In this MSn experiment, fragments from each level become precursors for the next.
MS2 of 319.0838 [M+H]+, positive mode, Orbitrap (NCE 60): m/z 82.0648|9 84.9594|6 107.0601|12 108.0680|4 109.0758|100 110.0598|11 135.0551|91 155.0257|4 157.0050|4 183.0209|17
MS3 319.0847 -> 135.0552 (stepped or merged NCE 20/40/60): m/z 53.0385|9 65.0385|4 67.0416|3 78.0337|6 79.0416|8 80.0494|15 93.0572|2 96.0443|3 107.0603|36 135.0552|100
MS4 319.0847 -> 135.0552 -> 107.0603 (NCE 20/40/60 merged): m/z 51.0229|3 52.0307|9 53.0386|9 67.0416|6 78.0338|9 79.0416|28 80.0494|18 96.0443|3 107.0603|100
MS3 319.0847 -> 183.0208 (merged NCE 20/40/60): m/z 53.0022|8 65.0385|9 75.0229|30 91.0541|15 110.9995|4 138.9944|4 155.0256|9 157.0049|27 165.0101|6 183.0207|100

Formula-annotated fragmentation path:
C16H16ClN2O3+ -(C9H9ClO2)-> C7H7N2O+ -(CO)-> C6H7N2+
C16H16ClN2O3+ -(C7H8N2O)-> C9H8ClO2+
1. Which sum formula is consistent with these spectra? C16H15ClN2O3
2. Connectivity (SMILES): Cc1ccncc1NC(=O)Cc1cc(Cl)c2c(c1)OCCO2
